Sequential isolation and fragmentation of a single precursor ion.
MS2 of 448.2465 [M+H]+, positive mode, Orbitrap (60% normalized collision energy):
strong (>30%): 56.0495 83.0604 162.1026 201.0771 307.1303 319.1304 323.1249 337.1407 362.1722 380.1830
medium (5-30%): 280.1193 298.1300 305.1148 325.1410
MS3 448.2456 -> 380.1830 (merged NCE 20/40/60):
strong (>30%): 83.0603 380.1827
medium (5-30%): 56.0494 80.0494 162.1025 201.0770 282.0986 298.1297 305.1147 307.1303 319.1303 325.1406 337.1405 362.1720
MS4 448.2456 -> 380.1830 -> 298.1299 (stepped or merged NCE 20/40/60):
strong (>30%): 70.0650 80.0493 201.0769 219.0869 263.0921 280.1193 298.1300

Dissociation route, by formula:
C24H30N7O2+ -(C5H8)-> C19H22N7O2+
What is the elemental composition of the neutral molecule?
C24H29N7O2
Structural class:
Piperazines
Elucidated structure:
CC(=O)c1c(C)c2cnc(Nc3ccc(N4CCNCC4)cn3)nc2n(C2CCCC2)c1=O
Which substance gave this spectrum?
Palbociclib
